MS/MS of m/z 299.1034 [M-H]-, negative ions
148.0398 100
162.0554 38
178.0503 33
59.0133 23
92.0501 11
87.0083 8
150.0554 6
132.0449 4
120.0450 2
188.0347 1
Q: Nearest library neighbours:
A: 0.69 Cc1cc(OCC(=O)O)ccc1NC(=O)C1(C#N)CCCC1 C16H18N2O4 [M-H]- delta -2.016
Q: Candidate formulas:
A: C16H16N2O4 (-1.1 ppm), C11H16F4N2O3 (+3.2 ppm), C9H22ClN4O3P (-3.8 ppm); 21 CHNOPSFCl formulas within 5 ppm
Q: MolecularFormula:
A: C16H16N2O4
Q: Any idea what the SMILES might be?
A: O=C(Nc1ccccc1)C(O)C(O)C(=O)Nc1ccccc1
Q: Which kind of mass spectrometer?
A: Orbitrap ID-X
Q: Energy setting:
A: NCE 30
